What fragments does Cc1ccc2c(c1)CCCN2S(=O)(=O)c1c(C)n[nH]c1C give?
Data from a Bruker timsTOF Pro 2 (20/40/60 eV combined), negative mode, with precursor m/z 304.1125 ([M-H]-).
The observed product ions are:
# dominant (above 30% of base peak)
158.016 [C5H6N2O2S-], 304.113 [C15H18N3O2S-], 94.054 [C5H6N2-]
# intermediate (5-30%)
110.049
Collision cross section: 168.3
